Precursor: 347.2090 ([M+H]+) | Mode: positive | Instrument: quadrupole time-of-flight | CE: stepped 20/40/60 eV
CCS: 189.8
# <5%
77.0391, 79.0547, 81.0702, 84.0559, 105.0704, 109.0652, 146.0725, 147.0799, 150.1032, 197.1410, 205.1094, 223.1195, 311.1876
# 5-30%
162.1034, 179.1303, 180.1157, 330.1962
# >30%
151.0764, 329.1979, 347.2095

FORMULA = C18H26N4O3
SMILES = Cc1oc(C(C)C)cc1C(=O)NCC1CC(c2nncn2C)CC1O
